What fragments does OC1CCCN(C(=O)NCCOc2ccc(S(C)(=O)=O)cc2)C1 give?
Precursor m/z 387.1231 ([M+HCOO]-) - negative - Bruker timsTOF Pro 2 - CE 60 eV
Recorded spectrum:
{"ions": [[92.026,51],[108.022,83],[155.988,100],[171.013,67],[172.012,3]]}
